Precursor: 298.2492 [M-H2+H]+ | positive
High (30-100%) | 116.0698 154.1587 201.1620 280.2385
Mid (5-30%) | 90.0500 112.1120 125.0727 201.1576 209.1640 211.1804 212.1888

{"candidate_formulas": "C16H33N3O2 (+1.0 ppm), C12H29N9 (+10.0 ppm)", "formula": "C16H33N3O2", "smiles": "CC(C)C(CNC(=O)N(C)C(C)CO)N1CCCCCC1", "instrument": "Bruker timsTOF Pro 2", "collision_energy": "stepped 20/40/60 eV", "ccs": "171.6"}
